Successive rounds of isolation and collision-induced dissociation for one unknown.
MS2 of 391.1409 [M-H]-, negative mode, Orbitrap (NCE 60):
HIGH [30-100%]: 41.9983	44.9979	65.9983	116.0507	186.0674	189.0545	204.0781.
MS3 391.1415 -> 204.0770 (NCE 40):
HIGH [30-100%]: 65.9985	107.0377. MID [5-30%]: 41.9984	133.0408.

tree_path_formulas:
C21H19N4O4- -(C11H9NO2)-> C10H10N3O2-
{"formula": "C21H20N4O4", "smiles": "o1nc(CC(=O)Nc2ccccc2OC)nc1C1Cc2ccccc2N1C(C)=O"}
